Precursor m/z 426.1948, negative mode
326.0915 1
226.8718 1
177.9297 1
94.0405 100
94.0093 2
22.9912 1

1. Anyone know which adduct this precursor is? [M+HCOO]-
2. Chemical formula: C21H24FN5O
3. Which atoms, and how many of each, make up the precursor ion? C22H25FN5O3-
4. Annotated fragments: 94.0405 C4H4N3-
5. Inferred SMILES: Cn1cc(CCNC(=O)C2CCN(c3cnccn3)CC2)c2ccc(F)cc21
6. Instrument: Bruker timsTOF Pro 2
7. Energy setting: 60 eV
8. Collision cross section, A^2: 205.4
